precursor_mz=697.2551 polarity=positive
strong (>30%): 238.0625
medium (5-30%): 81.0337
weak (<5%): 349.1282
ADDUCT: [2M+H]+
FORMULA: C19H16N4O3
FRAGMENTS: 349.1282 C19H17N4O3+; 238.0625 C13H8N3O2+; 81.0337 C5H5O+
GROUPS: nitrile; urea; benzene ring; pyridine; furan
SMILES: c1ccc(Oc2ccc(NC(=O)N(C)Cc3ccco3)cn2)cc1C#N
INSTRUMENT: Bruker timsTOF Pro 2
COLLISION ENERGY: 60 eV
CCS: 258.2
